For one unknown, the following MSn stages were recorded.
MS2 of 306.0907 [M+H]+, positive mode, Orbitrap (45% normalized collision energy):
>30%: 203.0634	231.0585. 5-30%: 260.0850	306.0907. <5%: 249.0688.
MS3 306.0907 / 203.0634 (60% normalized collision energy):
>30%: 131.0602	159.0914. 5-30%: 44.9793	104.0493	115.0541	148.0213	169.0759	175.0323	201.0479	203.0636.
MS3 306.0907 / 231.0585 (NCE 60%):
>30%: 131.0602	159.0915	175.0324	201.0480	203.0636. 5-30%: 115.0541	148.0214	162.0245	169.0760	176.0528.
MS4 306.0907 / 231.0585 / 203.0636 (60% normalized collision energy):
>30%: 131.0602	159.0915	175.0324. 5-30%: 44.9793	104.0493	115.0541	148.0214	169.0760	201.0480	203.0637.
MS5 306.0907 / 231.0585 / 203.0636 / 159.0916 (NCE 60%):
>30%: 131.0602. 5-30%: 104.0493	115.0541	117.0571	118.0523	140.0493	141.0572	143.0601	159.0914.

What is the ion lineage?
C14H16N3O3S+, minus C3H5NO3 gives C11H11N2S+
C14H16N3O3S+, minus C2H5NO2 gives C12H11N2OS+, minus CO gives C11H11N2S+, minus CS gives C10H11N2+
Formula	C14H15N3O3S
Smiles	Nc1c(C(=O)NCC(=O)O)sc2nc3c(cc12)CCCC3
